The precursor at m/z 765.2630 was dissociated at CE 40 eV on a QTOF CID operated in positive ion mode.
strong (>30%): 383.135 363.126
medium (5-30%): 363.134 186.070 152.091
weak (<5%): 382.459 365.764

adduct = [2M+H]+
neutral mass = 382.1275
formula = C17H20F2N4O2S
precursor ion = C34H41F4N8O4S2+
fragments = 186.070 C7H12N3OS+
smiles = CC(F)(F)c1cccc(CNC(=O)Nc2nnc(C3CCOCC3)s2)c1
name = 1-{[3-(1,1-difluoroethyl)phenyl]methyl}-3-[5-(oxan-4-yl)-1,3,4-thiadiazol-2-yl]urea
